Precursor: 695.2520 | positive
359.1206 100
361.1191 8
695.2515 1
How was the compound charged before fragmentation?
[2M+Na]+
So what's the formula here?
C17H21FN2O2S
MS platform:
Bruker timsTOF Pro 2
Which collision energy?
stepped 20/40/60 eV
Collision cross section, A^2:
272.2
